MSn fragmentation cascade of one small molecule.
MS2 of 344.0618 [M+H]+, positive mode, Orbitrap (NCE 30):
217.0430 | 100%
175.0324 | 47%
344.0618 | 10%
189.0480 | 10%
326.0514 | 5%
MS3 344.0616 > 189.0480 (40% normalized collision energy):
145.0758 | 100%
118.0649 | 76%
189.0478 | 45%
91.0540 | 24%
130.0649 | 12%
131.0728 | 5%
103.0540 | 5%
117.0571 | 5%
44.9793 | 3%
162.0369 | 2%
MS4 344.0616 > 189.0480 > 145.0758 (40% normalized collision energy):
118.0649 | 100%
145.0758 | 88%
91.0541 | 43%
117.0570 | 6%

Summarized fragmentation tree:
C17H15ClN3OS+ -(C7H6ClNO)-> C10H9N2S+ -(CS)-> C9H9N2+
formula: C17H14ClN3OS
smiles: O=C(CSc1ncc(-c2ccccc2)[nH]1)Nc1cccc(Cl)c1
